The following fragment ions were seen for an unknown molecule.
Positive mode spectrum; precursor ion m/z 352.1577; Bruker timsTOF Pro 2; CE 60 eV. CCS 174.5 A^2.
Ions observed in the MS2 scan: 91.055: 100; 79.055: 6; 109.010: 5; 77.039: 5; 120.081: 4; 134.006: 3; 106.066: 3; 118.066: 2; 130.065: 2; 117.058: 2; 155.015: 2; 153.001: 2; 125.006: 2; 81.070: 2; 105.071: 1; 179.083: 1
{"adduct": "[M+H]+", "neutral_mass": "351.1504", "precursor_ion": "C18H26NO4S+", "fragments": "109.010 C6H5S+, 91.055 C7H7+, 79.055 C6H7+", "diagnostic_ions": "91.055 = benzyl/tropylium, 77.039 = phenyl", "formula": "C18H25NO4S", "rdbe": "7", "groups": "methoxy, sulfonamide, benzene ring", "smiles": "COCc1ccccc1S(=O)(=O)N1CC2(CCOCC2)C1C1CC1", "name": "1-cyclopropyl-2-[2-(methoxymethyl)benzenesulfonyl]-7-oxa-2-azaspiro[3.5]nonane"}
